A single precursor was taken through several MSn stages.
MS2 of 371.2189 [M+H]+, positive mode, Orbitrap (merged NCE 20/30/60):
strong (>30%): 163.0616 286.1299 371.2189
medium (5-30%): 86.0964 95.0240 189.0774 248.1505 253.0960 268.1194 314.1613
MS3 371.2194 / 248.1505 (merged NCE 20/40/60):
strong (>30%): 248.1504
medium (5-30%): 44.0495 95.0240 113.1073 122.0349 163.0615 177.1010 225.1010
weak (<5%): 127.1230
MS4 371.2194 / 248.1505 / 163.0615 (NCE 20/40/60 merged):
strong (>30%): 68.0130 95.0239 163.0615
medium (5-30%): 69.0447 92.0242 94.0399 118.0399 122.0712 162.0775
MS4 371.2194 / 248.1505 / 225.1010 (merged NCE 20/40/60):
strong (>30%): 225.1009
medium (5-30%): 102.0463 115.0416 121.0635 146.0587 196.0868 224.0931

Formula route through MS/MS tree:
C19H27N6O2+, minus C7H9NO gives C12H18N5O+, minus C5H11N gives C7H7N4O+
C19H27N6O2+, minus C7H9NO gives C12H18N5O+, minus H7O gives C12H11N5+
FORMULA	C19H26N6O2
SMILES	COc1ccc(NC(=O)c2cnc(N3CCN(C(C)C)CC3)nc2N)cc1
